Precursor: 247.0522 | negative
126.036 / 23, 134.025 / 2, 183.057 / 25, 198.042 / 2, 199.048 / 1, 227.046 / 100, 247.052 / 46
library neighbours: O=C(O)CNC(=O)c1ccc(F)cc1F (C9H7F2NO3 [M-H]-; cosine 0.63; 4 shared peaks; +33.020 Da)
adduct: [M-H]-
formula: C12H9FN2O3
fragments: 227.046 C12H7N2O3-, 126.036 C6H5FNO-
neutral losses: FH (hydrogen fluoride) to 227.046
smiles: O=C(Nc1cccc(O)c1F)c1ncccc1O
instrument: Bruker timsTOF Pro 2
collision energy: 20 eV
ccs: 158.9
